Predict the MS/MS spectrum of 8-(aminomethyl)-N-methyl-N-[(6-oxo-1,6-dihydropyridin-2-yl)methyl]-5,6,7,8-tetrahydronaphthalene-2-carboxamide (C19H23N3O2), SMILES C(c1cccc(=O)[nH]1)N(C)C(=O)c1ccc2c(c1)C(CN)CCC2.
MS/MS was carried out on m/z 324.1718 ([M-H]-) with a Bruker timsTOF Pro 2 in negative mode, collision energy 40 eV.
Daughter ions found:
- strong (over 30%): 108.0446 [C6H6NO-]
- medium (5 to 30%): 94.0299 [C5H4NO-], 135.0551 [C7H7N2O-], 307.1445 [C19H19N2O2-], 309.1524, 324.1718 [C19H22N3O2-]
- weak (up to 5%): 292.1233 [C18H16N2O2-]
CCS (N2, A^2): 179.2
